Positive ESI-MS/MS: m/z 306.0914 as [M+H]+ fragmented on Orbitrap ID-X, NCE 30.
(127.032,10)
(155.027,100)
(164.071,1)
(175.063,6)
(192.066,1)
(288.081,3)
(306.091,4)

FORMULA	C14H15N3O3S
SMILES	c1cnc(SCC(=O)Nc2ccc3c(c2)OCCO3)n1C
